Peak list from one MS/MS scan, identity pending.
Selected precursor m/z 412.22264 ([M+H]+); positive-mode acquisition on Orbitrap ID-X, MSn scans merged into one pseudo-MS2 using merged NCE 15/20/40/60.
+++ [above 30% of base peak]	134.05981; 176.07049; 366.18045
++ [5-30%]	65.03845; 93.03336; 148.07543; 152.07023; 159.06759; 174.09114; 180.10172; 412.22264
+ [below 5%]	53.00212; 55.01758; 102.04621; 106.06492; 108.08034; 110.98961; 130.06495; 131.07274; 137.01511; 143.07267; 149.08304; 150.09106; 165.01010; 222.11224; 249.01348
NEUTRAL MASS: 411.2158
PRECURSOR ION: C23H30N3O4+
FRAGMENTS: 366.18045 C21H24N3O3+, 176.07049 C10H10NO2+, 174.09114 C11H12NO+, 152.07023 C8H10NO2+, 134.05981 C8H8NO+
NEUTRAL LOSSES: C2H6O (ethanol) to 366.18045
FORMULA: C23H29N3O4
RDBE: 11
CLASS: Indoles and derivatives
GROUPS: ester, amide, methoxy, benzene ring, indole
SMILES: CCOC(=O)c1c(C)[nH]c(CCC(=O)NCCc2c[nH]c3ccc(OC)cc23)c1C
NAME: ETHYL 5-(2-{[2-(5-METHOXY-1H-INDOL-3-YL)ETHYL]CARBAMOYL}ETHYL)-2,4-DIMETHYL-1H-PYRROLE-3-CARBOXYLATE
